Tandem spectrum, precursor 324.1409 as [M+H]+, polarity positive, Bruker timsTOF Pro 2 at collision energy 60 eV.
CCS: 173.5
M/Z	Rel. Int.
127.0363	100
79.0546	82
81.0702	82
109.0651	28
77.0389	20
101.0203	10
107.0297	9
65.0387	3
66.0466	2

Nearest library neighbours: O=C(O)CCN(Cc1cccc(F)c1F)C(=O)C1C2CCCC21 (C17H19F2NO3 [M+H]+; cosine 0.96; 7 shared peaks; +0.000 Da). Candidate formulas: C17H19F2NO3 (+1.0 ppm), C11H21N3O8 (+2.3 ppm), C10H16F3N7O2 (+5.8 ppm), C10H22FN7S2 (-8.0 ppm), C9H20F3N3O6 (+9.9 ppm); 37 CHNOPSFCl formulas within 10 ppm. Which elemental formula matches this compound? C17H19F2NO3. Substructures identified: carboxylic acid, amide, benzene ring, aryl fluoride. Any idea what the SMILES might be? O=C(O)CCN(Cc1ccc(F)c(F)c1)C(=O)C1C2CCCC21. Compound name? 3-(1-{bicyclo[3.1.0]hexan-6-yl}-N-[(3,4-difluorophenyl)methyl]formamido)propanoic acid.
